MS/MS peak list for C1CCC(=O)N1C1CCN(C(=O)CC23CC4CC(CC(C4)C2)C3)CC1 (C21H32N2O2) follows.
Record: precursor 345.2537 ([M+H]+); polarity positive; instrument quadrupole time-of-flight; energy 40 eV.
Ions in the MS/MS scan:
169.1345	100
135.1176	66
84.0809	17
152.1079	9
149.1331	7
Collision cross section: 186.3
